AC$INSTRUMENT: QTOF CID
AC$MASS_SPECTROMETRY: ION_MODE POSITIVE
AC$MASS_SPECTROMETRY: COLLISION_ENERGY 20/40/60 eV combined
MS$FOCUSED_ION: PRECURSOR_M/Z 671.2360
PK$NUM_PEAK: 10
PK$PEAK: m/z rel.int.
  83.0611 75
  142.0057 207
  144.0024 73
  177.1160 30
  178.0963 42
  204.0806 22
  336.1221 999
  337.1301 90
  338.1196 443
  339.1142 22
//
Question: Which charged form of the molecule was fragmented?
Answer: [2M+H]+
Question: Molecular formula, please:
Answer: C15H18ClN5O2
Question: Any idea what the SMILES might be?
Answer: Cn1cc(Cl)cc1C(=O)NC1CCC(=O)NC1c1cncn1C
